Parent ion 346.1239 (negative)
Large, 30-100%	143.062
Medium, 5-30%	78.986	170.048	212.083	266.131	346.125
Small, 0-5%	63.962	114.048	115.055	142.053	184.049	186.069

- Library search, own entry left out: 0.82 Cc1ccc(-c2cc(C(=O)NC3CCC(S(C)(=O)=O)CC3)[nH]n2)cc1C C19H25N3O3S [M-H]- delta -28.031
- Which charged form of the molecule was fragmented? [M-H]-
- Composition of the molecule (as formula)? C17H21N3O3S
- Assign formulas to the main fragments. 266.131 C16H16N3O-; 212.083 C12H10N3O-; 170.048 C10H6N2O-; 143.062 C9H7N2-; 78.986 CH3O2S-
- Unsaturation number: 9
- What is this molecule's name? N-(3-methanesulfonylcyclohexyl)-3-phenyl-1H-pyrazole-4-carboxamide
- Report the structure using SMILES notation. CS(=O)(=O)C1CCCC(NC(=O)c2c[nH]nc2-c2ccccc2)C1
- Instrument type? Bruker timsTOF Pro 2
- Which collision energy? 40 eV
- CCS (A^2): 186.1
